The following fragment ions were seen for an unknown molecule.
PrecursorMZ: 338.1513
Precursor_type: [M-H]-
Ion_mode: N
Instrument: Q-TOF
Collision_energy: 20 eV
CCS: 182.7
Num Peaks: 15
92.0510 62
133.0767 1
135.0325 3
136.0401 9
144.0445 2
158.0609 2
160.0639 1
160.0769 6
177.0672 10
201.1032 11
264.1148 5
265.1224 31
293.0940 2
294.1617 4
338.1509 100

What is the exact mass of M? 339.1583. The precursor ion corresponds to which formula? C19H20N3O3-. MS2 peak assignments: 201.1032 C12H13N2O-, 177.0672 C9H9N2O2-, 160.0769 C10H10NO-, 136.0401 C7H6NO2-, 92.0510 C6H6N-. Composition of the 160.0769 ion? C10H10NO-. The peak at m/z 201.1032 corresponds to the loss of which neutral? C7H7NO2. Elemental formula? C19H21N3O3. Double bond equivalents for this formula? 11. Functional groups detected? carboxylic acid, lactam, tertiary amine, benzene ring, pyridine. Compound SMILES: CCN(Cc1ncccc1C(=O)O)C1CCN(c2ccccc2)C1=O. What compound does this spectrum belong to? 2-{[ethyl(2-oxo-1-phenylpyrrolidin-3-yl)amino]methyl}pyridine-3-carboxylic acid.
